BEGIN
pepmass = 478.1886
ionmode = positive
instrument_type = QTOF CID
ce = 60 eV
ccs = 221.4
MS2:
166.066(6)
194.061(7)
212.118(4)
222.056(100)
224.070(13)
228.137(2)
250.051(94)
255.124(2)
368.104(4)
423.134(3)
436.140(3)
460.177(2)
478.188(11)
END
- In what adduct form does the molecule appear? [M+H]+
- State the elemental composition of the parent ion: C28H24N5O3+
- Formula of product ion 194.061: C13H8NO+
- Product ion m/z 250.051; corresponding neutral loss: C13H16N4
- Elemental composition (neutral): C28H23N5O3
- Anyone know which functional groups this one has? amide, imide, benzene ring
- Resolved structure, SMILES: O=C(Nc1cccc(-c2nnc3n2CCCCC3)c1)c1cccc(N2C(=O)c3ccccc3C2=O)c1
